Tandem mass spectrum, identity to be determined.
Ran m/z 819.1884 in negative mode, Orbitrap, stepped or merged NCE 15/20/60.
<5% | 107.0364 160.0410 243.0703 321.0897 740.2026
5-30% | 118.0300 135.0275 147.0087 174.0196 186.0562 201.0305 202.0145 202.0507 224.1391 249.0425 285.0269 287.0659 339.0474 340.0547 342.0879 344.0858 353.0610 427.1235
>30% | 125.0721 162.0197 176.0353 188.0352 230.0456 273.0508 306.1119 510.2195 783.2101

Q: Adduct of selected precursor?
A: [M+Cl]-
Q: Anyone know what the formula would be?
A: C38H37ClN8O7S
Q: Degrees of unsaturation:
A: 24
Q: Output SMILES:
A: O(CC(=O)NCCCCNC(=O)CC1N=C(c2ccc(Cl)cc2)c2c(sc(C)c2C)-n2c(C)nnc21)c1cccc2c1C(=O)N(C1CCC(=O)NC1=O)C2=O
Q: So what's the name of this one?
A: dBET1
